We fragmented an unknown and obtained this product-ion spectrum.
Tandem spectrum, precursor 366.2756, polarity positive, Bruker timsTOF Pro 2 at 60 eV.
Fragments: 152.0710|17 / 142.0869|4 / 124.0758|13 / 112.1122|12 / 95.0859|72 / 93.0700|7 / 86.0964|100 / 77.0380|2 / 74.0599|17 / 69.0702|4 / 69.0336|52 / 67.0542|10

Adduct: [M+H]+
Precursor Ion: C20H36N3O3+
Fragments: 152.0710 C8H10NO2+; 95.0859 C7H11+; 86.0964 C5H12N+; 74.0599 C3H8NO+; 69.0336 C4H5O+
Formula: C20H35N3O3
Rdbe: 5
Smiles: CC(O)C(NC(=O)C1CC1)C(=O)NCC1(N2CCCCC2)CCCCC1
